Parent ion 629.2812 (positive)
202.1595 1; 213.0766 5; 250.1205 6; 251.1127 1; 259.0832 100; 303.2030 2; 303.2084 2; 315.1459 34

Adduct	[2M+H]+
Formula	C16H18N4O3
Fragments	315.1459 C16H19N4O3+; 259.0832 C12H11N4O3+; 213.0766 C11H9N4O+
Smiles	CC(C)(C)n1cnc(C(=O)N2CC(C(=O)O)c3ccccc32)n1
Name	1-(1-tert-butyl-1H-1,2,4-triazole-3-carbonyl)-2,3-dihydro-1H-indole-3-carboxylic acid
Instrument	Bruker timsTOF Pro 2
Collision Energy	40 eV
Ccs	241.5
